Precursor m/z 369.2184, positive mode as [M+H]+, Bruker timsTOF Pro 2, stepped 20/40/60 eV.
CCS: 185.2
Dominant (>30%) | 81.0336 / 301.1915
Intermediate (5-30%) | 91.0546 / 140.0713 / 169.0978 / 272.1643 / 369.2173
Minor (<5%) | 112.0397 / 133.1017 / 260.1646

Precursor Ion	C22H29N2O3+
Diagnostic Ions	91.0546 = benzyl/tropylium
Formula	C22H28N2O3
Smiles	CCC(Cc1ccccc1)N(CC)C(=O)C1CC(=O)N(Cc2ccco2)C1
